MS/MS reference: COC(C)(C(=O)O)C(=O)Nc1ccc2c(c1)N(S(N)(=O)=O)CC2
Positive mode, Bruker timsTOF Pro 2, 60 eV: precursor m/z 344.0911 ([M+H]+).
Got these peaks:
large | 106.066 / 130.067 / 131.068 / 133.077 / 157.077 / 158.084 / 159.068 / 167.062 / 169.077 / 171.056 / 185.072 / 187.088
medium | 77.039 / 116.051 / 117.058 / 132.069 / 140.050 / 142.066 / 143.065 / 158.061
CCS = 181.0
